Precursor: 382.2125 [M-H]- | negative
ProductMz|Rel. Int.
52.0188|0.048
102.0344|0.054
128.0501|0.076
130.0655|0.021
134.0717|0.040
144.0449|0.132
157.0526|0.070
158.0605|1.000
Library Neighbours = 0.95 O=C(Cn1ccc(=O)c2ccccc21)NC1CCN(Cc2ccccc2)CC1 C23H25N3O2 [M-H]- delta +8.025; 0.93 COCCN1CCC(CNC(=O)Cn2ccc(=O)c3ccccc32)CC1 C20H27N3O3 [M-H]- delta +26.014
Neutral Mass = 383.2209
Candidate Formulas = C16H30N7O2P (-0.2 ppm), C17H30ClN7O (-0.7 ppm), C22H29N3O3 (-2.9 ppm), C20H28F3N3O (+3.5 ppm), C18H25N9O (+4.1 ppm); 24 CHNOPSFCl formulas within 5 ppm
Formula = C22H29N3O3
Precursor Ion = C22H28N3O3-
Fragments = 158.0605 C10H8NO-, 157.0526 C10H7NO-, 144.0449 C9H6NO-, 128.0501 C9H6N-, 52.0188 C3H2N-
Rdbe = 10
Smiles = O=C(Cn1ccc(=O)c2ccccc21)NCC1(N2CCOCC2)CCCCC1
Instrument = Orbitrap ID-X
Collision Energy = NCE 45%
